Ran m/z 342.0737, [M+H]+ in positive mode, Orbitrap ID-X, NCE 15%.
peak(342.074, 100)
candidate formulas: C14H16FN3O2S2 (-1.1 ppm), C17H15N3OS2 (+2.3 ppm), C14H13F6NS (-2.5 ppm), C14H11ClF3N5 (+2.7 ppm), C16H11F4NO3 (-3.2 ppm); 48 CHNOPSFCl formulas within 5 ppm
formula: C14H16FN3O2S2
